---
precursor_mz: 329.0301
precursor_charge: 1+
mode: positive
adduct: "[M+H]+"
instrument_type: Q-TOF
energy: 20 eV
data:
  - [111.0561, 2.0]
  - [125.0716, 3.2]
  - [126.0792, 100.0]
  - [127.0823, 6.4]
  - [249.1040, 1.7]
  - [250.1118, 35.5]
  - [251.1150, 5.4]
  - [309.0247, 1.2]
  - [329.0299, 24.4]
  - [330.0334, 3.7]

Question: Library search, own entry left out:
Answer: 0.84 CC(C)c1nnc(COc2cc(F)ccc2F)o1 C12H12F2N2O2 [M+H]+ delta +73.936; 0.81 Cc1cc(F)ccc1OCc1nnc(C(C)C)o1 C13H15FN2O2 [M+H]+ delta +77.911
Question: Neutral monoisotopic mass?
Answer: 328.0223
Question: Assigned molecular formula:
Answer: C13H14BrFN2O2
Question: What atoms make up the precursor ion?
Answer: C13H15BrFN2O2+
Question: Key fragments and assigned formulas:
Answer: 250.1118 C13H15FN2O2+; 126.0792 C6H10N2O+
Question: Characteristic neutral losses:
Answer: Br (a bromine radical) to 250.1118
Question: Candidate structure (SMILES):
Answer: Cc1cc(F)cc(Br)c1OCc1nnc(C(C)C)o1
